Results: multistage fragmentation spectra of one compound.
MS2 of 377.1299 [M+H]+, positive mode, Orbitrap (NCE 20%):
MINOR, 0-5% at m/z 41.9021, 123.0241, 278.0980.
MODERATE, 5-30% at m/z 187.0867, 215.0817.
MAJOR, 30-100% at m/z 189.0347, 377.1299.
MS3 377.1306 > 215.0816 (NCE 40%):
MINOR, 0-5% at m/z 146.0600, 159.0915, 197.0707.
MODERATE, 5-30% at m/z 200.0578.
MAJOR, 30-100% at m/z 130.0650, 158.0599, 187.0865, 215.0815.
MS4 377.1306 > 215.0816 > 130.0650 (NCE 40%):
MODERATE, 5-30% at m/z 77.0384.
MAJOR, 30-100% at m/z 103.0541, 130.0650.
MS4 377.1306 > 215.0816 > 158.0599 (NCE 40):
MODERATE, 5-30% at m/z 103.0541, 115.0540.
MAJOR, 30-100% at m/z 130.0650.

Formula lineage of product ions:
C22H18FN2O3+ -(C10H7FO)-> C12H11N2O2+ -(C3H3NO2)-> C9H8N+
C22H18FN2O3+ -(C10H7FO)-> C12H11N2O2+ -(C2H3NO)-> C10H8NO+
Molecular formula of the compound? C22H17FN2O3. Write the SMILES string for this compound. CN(Cc1cc(=O)[nH]c2ccccc12)C(=O)c1ccc(-c2ccc(F)cc2)o1.
